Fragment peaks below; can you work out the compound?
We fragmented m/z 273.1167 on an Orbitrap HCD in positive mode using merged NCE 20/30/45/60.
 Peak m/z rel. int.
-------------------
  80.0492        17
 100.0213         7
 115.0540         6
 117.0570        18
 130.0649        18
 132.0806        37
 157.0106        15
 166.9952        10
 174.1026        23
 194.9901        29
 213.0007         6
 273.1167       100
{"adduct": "[M+H]+", "neutral_mass": "272.1096", "precursor_ion": "C14H17N4S+", "fragments": "132.0806 C9H10N+; 130.0649 C9H8N+; 117.0570 C8H7N+; 115.0540 C9H7+; 80.0492 C5H6N+", "formula": "C14H16N4S", "rdbe": "9", "groups": "aniline nitrogen, pyridine, pyrrolidine", "smiles": "C1CCC(c2cccnc2)N1c1nc(C2CC2)ns1"}
